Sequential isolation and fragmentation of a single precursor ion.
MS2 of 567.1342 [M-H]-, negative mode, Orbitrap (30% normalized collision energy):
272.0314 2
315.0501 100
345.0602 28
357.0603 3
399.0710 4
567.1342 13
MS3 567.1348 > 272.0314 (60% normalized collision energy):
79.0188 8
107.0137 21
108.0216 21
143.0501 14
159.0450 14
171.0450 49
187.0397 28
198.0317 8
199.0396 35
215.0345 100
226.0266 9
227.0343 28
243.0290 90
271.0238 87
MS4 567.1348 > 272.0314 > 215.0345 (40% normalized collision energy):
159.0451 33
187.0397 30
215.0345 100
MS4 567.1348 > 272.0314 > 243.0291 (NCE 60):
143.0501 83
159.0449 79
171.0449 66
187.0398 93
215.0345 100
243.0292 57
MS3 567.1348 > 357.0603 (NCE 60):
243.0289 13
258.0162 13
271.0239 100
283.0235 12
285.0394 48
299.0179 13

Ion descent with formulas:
C25H27O15- -(C11H19O9)-> C14H8O6- -(C2HO2)-> C12H7O4-
C25H27O15- -(C11H19O9)-> C14H8O6- -(CHO)-> C13H7O5-
C25H27O15- -(C7H14O7)-> C18H13O8-
Question: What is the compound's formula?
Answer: C25H28O15
Question: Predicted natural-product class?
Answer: Shikimates and Phenylpropanoids; Xanthones
Question: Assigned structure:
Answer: COc1cc2c(=O)c3c(O)c(C4OC(COC5OCC(O)(CO)C5O)C(O)C(O)C4O)c(O)cc3oc2cc1O
Question: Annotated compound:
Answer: Polygalaxanthone III
